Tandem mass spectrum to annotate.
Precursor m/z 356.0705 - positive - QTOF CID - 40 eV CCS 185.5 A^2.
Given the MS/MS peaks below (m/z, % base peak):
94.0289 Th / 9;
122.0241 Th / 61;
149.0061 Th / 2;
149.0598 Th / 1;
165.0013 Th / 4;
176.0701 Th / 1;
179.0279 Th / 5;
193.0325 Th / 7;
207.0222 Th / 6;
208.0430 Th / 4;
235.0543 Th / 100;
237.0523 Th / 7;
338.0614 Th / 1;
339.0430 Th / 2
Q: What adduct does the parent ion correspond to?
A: [M+H]+
Q: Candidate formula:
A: C17H13N3O4S
Q: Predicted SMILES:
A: O=C(Nc1nc(-c2ccc3c(c2)OCCO3)cs1)c1ccc(=O)[nH]c1
